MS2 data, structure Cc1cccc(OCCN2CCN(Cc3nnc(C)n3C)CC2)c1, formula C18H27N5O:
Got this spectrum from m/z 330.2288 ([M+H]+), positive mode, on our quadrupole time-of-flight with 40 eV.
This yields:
strong (>30%): 233.165 126.116 101.108 98.085 70.066
medium (5-30%): 190.123 133.066 125.108 111.093 105.070 97.089 97.077
CCS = 181.6
